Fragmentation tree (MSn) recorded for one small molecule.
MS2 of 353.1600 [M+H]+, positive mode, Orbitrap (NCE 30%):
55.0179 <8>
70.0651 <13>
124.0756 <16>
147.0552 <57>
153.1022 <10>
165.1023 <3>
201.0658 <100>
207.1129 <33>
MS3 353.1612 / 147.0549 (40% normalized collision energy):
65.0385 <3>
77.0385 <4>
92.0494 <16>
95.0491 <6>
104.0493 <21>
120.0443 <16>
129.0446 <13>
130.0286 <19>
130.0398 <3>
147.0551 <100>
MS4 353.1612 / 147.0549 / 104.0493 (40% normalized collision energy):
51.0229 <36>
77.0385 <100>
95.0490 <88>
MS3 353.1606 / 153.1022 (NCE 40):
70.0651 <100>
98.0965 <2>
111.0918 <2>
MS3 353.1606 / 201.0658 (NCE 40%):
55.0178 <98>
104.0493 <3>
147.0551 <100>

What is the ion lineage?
C19H21N4O3+, minus C11H14N2O2 gives C8H7N2O+, minus CHNO gives C7H6N+
C19H21N4O3+, minus C11H8N2O2 gives C8H13N2O+
C19H21N4O3+, minus C8H12N2O gives C11H9N2O2+
FORMULA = C19H20N4O3
NAME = 3-{3-[2-(5-methyl-1,2-oxazol-3-yl)pyrrolidin-1-yl]-3-oxopropyl}-3,4-dihydroquinazolin-4-one
SMILES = Cc1cc(C2CCCN2C(=O)CCn2cnc3ccccc3c2=O)no1
